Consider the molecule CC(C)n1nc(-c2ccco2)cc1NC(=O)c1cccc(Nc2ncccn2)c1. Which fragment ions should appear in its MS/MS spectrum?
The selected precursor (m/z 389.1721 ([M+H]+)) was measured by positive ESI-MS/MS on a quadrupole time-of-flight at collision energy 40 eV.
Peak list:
170.072=59 [C10H8N3+]  172.088=2 [C10H10N3+]  198.067=74 [C11H8N3O+]  329.116=100 [C18H13N6O+]
Collision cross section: 200.5
